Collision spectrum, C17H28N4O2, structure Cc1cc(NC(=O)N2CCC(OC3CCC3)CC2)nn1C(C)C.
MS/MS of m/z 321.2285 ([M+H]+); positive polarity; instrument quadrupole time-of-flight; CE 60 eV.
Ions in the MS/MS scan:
81.0446 ... 2 = C4H5N2+
83.0241 ... 2 = C3H3N2O+
84.0806 ... 11 = C5H10N+
96.0560 ... 14 = C4H6N3+
124.0509 ... 100 = C5H6N3O+
